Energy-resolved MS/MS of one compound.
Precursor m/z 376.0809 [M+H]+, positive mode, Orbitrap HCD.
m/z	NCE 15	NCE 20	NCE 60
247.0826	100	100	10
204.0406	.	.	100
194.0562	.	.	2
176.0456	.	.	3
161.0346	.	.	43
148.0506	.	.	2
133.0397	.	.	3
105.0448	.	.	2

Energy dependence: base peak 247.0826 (C11H11N4O3+) at low CE -> 204.0406 (C9H6N3O3+) at high CE.
{"fragments": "247.0826 C11H11N4O3+; 204.0406 C9H6N3O3+; 161.0346 C8H5N2O2+", "formula": "C16H14ClN5O4", "smiles": "Cn1c(=O)[nH]c(=O)c2cc(C(=O)NCCOc3ncccc3Cl)cnc21"}
